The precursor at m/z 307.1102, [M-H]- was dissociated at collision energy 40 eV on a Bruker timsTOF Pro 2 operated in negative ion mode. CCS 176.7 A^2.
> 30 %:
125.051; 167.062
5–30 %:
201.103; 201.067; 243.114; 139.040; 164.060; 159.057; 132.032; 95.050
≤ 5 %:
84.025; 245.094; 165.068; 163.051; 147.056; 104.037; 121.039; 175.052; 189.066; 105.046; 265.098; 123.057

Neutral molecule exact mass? 308.1172. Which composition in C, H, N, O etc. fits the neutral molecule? C15H17FN2O4. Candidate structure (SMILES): CC(=O)Nc1ccc(F)c(NC(=O)C2CCC(C(=O)O)C2)c1.
